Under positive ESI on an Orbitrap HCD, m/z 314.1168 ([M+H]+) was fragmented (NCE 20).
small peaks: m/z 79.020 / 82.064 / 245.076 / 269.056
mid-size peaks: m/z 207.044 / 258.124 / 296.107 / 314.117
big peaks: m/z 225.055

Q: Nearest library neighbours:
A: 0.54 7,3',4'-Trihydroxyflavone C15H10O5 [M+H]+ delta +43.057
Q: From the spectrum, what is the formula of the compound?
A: C21H15NO2
Q: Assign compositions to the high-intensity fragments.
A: 296.107 C21H14NO+, 207.044 C14H7O2+
Q: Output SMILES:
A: Cc1cccc(NC(=O)c2cccc3c2C(=O)c2ccccc2-3)c1
